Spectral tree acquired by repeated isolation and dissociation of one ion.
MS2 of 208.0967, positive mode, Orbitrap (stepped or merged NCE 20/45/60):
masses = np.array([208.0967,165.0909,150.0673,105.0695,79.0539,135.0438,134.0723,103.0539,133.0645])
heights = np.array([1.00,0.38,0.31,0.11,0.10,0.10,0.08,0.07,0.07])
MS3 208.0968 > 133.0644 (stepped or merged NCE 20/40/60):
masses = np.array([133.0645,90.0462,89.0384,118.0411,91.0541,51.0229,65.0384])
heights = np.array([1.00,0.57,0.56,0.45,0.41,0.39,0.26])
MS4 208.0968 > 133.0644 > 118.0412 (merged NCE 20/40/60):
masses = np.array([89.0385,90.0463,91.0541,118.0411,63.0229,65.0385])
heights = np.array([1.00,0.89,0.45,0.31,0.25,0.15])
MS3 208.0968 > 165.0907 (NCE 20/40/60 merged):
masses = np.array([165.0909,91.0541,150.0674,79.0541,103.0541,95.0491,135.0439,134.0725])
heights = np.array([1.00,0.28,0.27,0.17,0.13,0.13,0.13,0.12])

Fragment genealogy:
C11H14NO3+ -(C2H5NO2)-> C9H9O+ -(CH3)-> C8H6O+
C11H14NO3+ -(CHNO)-> C10H13O2+
- What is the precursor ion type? [M+H]+
- Formula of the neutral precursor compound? C11H13NO3
- Which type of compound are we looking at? Isoquinolines and derivatives
- Natural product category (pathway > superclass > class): Alkaloids / Pseudoalkaloids / Isoindole alkaloids
- Annotated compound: Corydaldine
- SMILES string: COc1cc2c(cc1OC)C(=O)NCC2
